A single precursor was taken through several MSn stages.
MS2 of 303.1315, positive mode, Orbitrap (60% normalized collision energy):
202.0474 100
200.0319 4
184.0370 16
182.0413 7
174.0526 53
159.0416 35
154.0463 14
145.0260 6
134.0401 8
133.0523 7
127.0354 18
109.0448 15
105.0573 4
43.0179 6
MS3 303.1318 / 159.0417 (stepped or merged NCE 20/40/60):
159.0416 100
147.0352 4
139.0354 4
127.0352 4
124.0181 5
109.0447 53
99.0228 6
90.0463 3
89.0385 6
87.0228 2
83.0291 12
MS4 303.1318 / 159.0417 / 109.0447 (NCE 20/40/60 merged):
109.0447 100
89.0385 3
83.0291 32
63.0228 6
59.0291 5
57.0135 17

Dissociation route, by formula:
C14H18F3N2O2+, minus C6H12N2O2 gives C8H6F3+, minus CF2 gives C7H6F+
ADDUCT	[M+H]+
FORMULA	C14H17F3N2O2
SMILES	CNc1ccc(C(F)(F)F)cc1C(=O)NC1(C)CCOC1
NAME	2-(methylamino)-N-(3-methyloxolan-3-yl)-5-(trifluoromethyl)benzamide
